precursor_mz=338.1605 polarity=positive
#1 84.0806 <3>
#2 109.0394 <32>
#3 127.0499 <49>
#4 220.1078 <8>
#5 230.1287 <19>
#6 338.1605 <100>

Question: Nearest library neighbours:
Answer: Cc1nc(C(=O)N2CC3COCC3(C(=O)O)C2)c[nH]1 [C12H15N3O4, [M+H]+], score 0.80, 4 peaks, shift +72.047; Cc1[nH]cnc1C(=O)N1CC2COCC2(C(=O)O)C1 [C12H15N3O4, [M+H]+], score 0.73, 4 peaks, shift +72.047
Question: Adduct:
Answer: [M+H]+
Question: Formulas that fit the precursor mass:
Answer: C18H19N5O2 (-1.9 ppm), C17H23NO6 (+2.0 ppm), C9H21FN9O2P (-2.3 ppm), C12H24ClN5O4 (+4.6 ppm); 19 CHNOPSFCl formulas within 5 ppm
Question: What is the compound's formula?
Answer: C18H19N5O2
Question: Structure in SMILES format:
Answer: Cc1cc(C(=O)N2CC(C)C(c3nc(-c4ccccc4)no3)C2)n[nH]1
Question: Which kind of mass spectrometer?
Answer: Orbitrap ID-X
Question: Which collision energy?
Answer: NCE 20
